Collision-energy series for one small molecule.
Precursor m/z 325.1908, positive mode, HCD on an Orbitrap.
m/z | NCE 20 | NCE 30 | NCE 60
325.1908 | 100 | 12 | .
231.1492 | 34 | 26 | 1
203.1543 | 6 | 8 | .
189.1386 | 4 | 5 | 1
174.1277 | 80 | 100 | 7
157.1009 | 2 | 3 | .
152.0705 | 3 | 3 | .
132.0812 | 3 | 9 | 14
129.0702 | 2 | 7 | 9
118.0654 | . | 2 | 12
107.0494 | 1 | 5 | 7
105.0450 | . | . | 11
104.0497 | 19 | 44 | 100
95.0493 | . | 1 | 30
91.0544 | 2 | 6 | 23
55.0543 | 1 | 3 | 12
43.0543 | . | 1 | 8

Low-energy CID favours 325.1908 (C20H25N2O2+), whereas high-energy CID favours 104.0497 (C7H6N+).
What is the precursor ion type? [M+H]+. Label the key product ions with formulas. 231.1492 C14H19N2O+; 174.1277 C12H16N+; 132.0812 C9H10N+; 118.0654 C8H8N+; 104.0497 C7H6N+; 95.0493 C6H7O+; 91.0544 C7H7+; 55.0543 C4H7+. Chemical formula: C20H24N2O2. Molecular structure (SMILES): CCCCCC(=NNC(=O)COc1ccccc1)c1ccccc1. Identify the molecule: 2-PHENOXY-N'-[(1Z)-1-PHENYLHEXYLIDENE]ACETOHYDRAZIDE.
